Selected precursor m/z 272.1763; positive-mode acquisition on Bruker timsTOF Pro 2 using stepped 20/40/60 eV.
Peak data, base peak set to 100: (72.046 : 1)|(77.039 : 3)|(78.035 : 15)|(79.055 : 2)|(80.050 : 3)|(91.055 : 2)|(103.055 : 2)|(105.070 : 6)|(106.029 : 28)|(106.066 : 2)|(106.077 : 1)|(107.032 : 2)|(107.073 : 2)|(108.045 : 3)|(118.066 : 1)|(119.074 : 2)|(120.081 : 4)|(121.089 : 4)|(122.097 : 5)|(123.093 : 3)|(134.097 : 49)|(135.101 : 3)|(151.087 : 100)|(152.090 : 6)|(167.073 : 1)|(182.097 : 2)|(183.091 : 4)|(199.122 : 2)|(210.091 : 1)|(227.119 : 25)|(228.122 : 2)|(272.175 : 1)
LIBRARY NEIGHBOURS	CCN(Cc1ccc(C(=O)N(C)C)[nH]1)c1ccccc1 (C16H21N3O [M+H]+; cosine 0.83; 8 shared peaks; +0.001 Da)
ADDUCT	[M+H]+
NEUTRAL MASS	271.1685
CANDIDATE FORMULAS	C8H23ClFN7 (+1.0 ppm), C16H21N3O (+2.1 ppm), C13H22FN3O2 (-2.1 ppm), C11H21F4N3 (+6.9 ppm), C9H18FN9 (+7.8 ppm); 8 CHNOPSFCl formulas within 10 ppm
FORMULA	C16H21N3O
FRAGMENTS	151.087 C8H11N2O+; 134.097 C9H12N+; 106.029 C6H4NO+
RDBE	8
SMILES	CN(C)C(=O)c1ccc(CN(C)c2cccc(C)c2)[nH]1
